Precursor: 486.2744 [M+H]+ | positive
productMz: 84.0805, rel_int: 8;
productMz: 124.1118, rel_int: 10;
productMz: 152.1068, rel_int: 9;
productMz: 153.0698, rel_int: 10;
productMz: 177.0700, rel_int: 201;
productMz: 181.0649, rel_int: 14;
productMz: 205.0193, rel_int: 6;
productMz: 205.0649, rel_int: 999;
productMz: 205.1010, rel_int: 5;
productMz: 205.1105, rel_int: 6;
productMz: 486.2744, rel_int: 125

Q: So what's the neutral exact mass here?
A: 485.2678
Q: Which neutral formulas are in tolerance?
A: C16H37F5N7O2P (+1.0 ppm), C22H36F5N3O3 (-1.2 ppm), C30H35N3O3 (-1.5 ppm), C15H36F5N9OS (-2.6 ppm), C19H37F6N3O4 (-3.5 ppm); 63 CHNOPSFCl formulas within 5 ppm
Q: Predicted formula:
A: C30H35N3O3
Q: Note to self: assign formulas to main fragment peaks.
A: 205.0649 C15H9O+; 177.0700 C14H9+
Q: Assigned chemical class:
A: Benzenoids > Anthracenes > Anthracenecarboxylic acids and derivatives
Q: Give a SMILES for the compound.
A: O=C(c1c2ccccc2cc2ccccc12)N1CCC(N2CCCC(C(=O)N3CCOCC3)C2)CC1
Q: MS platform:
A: Orbitrap ID-X
Q: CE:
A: stepped or merged NCE 20/45/60
